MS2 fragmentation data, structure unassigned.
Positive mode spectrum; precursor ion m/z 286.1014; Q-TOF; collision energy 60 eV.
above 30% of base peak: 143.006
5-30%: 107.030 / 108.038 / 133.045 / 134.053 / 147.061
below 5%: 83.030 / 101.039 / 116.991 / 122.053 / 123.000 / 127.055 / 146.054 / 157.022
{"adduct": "[M+H]+", "formula": "C14H17ClFNO2", "smiles": "O=C(O)CCN1CCCC1Cc1c(F)cccc1Cl", "name": "3-{2-[(2-chloro-6-fluorophenyl)methyl]pyrrolidin-1-yl}propanoic acid"}
